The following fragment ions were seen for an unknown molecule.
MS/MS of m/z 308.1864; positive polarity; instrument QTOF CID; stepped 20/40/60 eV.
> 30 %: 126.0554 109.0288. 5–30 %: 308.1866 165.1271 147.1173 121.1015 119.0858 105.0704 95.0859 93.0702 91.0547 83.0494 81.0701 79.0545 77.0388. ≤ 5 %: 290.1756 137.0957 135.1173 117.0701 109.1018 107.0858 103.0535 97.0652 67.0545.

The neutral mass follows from [M+H]+ as 308.1864 - 1.0073 = 307.1791 Da.
My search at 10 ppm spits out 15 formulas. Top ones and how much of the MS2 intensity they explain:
C10H25N7O2S +0.3 ppm, 59%
C17H25NO4 +2.5 ppm, 97%
C10H22FN7O3 +7.5 ppm, 61%
Top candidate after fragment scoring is C17H25NO4 at +2.5 ppm with RDBE 6.
MS2 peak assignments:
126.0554 C6H8NO2+, loss of C11H18O2
121.1015 C9H13+, loss of C8H13NO4
109.0288 C6H5O2+, loss of C11H21NO2
93.0702 C7H9+, loss of C10H17NO4
91.0547 C7H7+, loss of C10H19NO4
Q: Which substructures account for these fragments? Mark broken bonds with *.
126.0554 *NC(=O)c1ccc(C)o1
109.0288 *C(=O)c1ccc(C)o1
Identity: N-{[1-(hydroxymethyl)cyclobutyl](oxan-4-yl)methyl}-5-methylfuran-2-carboxamide, C17H25NO4, structure Cc1ccc(C(=O)NC(C2CCOCC2)C2(CO)CCC2)o1.
